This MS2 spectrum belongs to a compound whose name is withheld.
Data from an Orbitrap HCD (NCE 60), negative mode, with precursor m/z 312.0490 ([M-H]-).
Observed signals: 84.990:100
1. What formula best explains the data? C14H10F3NO4
2. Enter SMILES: O=C(O)c1c(-c2ccccc2OC(F)(F)F)noc1C1CC1
